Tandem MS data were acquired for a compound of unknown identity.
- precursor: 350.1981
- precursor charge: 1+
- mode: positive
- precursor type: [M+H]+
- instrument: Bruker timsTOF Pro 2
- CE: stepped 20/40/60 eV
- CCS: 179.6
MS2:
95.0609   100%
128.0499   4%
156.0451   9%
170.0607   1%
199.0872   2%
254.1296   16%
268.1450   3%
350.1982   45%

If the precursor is [M+H]+, then M = 350.1981 - 1.0073 = 349.1908 Da.
At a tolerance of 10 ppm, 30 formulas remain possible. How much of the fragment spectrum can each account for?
C12H25ClFN9 +0.8 ppm, 97%
C20H23N5O +1.6 ppm, 100%
C12H27N7O3S +3.5 ppm, 88%
C15H23F4N5 +5.3 ppm, 88%
Result: C20H23N5O (+1.6 ppm, RDBE 12). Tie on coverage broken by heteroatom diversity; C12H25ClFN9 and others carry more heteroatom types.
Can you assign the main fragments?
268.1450 C16H18N3O+, loss of C4H6N2
254.1296 C15H16N3O+, loss of C5H8N2
156.0451 C10H6NO+, loss of C10H18N4
128.0499 C9H6N+, loss of C11H18N4O
95.0609 C5H7N2+, loss of C15H17N3O
Pieces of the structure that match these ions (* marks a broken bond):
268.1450 *CN1CCCN(C(=O)c2cccc3cccnc23)CC1
254.1296 *N1CCCN(C(=O)c2cccc3cccnc23)CC1
156.0451 *C(=O)c1cccc2cccnc12
128.0499 *c1cccc2cccnc12
Identified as 8-{4-[(1-methyl-1H-pyrazol-4-yl)methyl]-1,4-diazepane-1-carbonyl}quinoline (C20H23N5O); SMILES: Cn1cc(CN2CCCN(C(=O)c3cccc4cccnc34)CC2)cn1
